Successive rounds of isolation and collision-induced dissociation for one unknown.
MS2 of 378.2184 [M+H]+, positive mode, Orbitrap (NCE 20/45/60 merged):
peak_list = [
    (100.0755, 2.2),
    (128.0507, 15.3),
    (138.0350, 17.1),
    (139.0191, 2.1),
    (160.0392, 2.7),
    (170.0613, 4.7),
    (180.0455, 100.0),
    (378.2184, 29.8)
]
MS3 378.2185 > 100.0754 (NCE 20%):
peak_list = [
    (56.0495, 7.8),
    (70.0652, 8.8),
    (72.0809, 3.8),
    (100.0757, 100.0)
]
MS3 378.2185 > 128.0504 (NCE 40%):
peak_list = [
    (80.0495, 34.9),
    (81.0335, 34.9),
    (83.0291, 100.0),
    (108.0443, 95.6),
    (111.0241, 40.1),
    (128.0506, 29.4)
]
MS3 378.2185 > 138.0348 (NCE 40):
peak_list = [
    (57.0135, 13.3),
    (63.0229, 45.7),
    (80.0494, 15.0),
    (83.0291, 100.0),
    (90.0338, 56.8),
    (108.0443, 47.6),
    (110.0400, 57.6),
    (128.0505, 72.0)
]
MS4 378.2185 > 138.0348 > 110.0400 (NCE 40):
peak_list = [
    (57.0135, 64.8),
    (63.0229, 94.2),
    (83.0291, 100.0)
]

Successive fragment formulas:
C20H29FN3O3+ -(C15H19FN2O2)-> C5H10NO+
C20H29FN3O3+ -(C13H24N2O2)-> C7H5FNO+ -(CO)-> C6H5FN+
- Suggest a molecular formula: C20H28FN3O3
- Which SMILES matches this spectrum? C1COCCN1CCC1CCN(C(=O)c2ccc(F)c(NC(C)=O)c2)CC1
